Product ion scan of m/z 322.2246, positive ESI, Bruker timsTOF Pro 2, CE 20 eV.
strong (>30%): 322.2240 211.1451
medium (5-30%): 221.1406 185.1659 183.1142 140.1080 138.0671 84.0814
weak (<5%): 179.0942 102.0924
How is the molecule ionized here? [M+H]+. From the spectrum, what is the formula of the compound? C16H27N5O2. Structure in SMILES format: CCn1cc(NC(=O)N2CCC(N3CCOC(C)C3)CC2)cn1. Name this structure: N-(1-ethyl-1H-pyrazol-4-yl)-4-(2-methylmorpholin-4-yl)piperidine-1-carboxamide.
